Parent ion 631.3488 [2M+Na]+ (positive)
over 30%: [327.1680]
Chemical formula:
C17H24N2O3
Product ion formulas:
327.1680 C17H24N2NaO3+
MS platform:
Bruker timsTOF Pro 2
CE:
60 eV
CCS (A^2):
259.7
